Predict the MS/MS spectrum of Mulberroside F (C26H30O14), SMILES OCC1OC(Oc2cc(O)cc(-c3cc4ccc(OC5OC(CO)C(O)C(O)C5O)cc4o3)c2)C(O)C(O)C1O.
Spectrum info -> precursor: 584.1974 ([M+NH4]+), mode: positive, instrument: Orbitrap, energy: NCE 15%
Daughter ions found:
85.028 : 3 = C4H5O2+
127.039 : 2 = C6H7O3+
145.049 : 10 = C6H9O4+
163.060 : 7 = C6H11O5+
243.065 : 100 = C14H11O4+
325.113 : 4
369.097 : 2 = C20H17O7+
405.118 : 53 = C20H21O9+
